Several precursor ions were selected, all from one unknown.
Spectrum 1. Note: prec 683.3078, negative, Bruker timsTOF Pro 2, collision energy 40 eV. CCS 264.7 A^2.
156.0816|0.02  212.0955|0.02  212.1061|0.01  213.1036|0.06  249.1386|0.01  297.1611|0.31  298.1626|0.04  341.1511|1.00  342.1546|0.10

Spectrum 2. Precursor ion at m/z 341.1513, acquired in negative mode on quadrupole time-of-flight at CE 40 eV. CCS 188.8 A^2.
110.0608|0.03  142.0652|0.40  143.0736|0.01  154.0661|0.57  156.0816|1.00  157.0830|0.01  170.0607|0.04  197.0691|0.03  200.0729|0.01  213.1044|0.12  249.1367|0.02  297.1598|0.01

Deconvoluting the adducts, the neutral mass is 342.1575 from 683.3078 as [2M-H]-; 342.1586 from 341.1513 as [M-H]-.
formula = C19H22N2O4
fragments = from the [2M-H]- precursor, 341.1511 C19H21N2O4-, 297.1611 C18H21N2O2-, 213.1036 C13H13N2O-
smiles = Cn1c(C(=O)N(CC(=O)O)C2CCOCC2)ccc1-c1ccccc1
